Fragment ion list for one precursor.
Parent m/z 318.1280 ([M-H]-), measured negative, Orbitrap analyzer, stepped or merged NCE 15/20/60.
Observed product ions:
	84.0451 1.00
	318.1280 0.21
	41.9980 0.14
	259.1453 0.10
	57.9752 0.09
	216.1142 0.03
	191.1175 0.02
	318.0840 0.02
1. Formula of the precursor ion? C16H20N3O2S-
2. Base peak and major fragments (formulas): 84.0451 C4H6NO-, 57.9752 CNS-, 41.9980 CNO-
3. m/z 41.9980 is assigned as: CNO-
4. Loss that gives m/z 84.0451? C12H14N2OS
5. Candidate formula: C16H21N3O2S
6. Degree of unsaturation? 8
7. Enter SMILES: CCN(CC)C(=O)c1cccc(NC(=S)NC(=O)C2CC2)c1
